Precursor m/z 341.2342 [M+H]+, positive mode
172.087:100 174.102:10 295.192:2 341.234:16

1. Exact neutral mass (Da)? 340.2263
2. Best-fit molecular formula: C20H28N4O
3. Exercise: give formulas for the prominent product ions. 174.102 C10H12N3+, 172.087 C10H10N3+
4. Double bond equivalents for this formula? 9
5. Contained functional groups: secondary amine; pyridine; pyrazole
6. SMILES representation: CCOC1CC(NCc2cn(C)nc2-c2cccnc2)C12CCCC2
7. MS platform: Bruker timsTOF Pro 2
8. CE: 20 eV
9. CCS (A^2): 181.7
